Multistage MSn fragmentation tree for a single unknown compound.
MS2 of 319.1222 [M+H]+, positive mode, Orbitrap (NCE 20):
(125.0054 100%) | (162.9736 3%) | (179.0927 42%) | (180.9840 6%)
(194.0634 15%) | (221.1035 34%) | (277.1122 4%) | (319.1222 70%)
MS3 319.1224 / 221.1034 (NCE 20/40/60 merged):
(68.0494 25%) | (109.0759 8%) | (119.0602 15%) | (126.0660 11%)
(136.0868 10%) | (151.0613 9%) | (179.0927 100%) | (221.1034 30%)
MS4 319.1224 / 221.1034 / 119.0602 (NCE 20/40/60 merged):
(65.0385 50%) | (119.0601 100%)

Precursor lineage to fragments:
C15H19N4O2S+, minus C5H6S gives C10H13N4O2+, minus C3H6N2O2 gives C7H7N2+
So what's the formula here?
C15H18N4O2S
Give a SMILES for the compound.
N1(C(=O)c2cc(C)cs2)CCC(n2cc(NC(C)=O)cn2)C1
